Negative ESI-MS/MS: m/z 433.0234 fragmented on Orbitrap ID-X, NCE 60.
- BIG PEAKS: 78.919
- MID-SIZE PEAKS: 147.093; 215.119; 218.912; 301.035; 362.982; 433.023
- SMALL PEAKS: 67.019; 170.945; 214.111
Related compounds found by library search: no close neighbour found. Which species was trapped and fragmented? [M-H]-. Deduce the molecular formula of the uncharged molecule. C19H19BrN2O3S. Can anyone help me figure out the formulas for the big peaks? 362.982 C15H12BrN2O2S-, 218.912 C6H4BrO2S-, 215.119 C13H15N2O-, 214.111 C13H14N2O-, 147.093 C9H11N2-, 78.919 Br-, 67.019 C4H3O-. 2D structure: O=C(C1CC1)N1CCCc2ccc(NS(=O)(=O)c3ccc(Br)cc3)cc21.
